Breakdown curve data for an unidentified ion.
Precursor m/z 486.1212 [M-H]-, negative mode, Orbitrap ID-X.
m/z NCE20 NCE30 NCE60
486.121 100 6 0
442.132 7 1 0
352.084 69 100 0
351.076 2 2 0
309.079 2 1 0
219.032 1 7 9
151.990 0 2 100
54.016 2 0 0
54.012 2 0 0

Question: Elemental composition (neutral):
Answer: C27H22ClN3O4
Question: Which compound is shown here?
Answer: Nidufexor
Question: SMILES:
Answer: Cn1nc(C(=O)N(Cc2ccccc2)Cc2ccc(C(=O)O)cc2)c2c1-c1cc(Cl)ccc1OC2
